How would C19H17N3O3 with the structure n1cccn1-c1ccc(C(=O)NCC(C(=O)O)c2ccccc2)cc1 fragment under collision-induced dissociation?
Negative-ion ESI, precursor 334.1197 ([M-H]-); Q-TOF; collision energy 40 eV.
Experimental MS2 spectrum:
143.0582 8
186.0684 100 C10H8N3O-
187.0668 12
CCS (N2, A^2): 194.9
